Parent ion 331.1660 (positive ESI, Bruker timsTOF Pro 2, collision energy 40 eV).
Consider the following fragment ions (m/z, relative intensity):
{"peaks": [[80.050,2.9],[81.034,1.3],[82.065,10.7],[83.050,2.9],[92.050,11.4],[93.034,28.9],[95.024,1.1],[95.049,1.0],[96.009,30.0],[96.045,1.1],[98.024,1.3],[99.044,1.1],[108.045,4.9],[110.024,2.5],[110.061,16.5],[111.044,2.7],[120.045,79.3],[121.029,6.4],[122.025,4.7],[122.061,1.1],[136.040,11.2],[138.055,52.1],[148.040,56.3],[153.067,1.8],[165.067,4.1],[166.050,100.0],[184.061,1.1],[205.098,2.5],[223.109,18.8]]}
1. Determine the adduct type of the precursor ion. [M+H]+
2. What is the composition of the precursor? C18H23N2O4+
3. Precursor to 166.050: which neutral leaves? C10H15NO
4. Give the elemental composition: C18H22N2O4
5. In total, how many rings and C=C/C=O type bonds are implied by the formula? 9
6. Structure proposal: Cc1ccccc1OC(C)CNC(=O)c1ncoc1C1CCCO1
7. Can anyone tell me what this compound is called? N-[2-(2-methylphenoxy)propyl]-5-(oxolan-2-yl)-1,3-oxazole-4-carboxamide
